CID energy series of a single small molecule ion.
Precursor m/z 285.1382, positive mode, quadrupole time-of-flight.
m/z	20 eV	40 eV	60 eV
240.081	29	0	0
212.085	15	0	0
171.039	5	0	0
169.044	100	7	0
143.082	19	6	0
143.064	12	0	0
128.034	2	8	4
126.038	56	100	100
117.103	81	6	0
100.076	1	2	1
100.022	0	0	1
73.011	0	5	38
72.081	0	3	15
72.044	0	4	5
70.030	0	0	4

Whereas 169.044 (C7H9N2OS+) is the most intense fragment under gentle conditions, 126.038 (C6H8NS+) prevails under harsh ones.
Identify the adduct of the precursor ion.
[M+H]+
Molecular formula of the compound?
C12H20N4O2S
Elucidated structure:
Cc1csc(C(C)NC(=O)NC(C)C(=O)N(C)C)n1
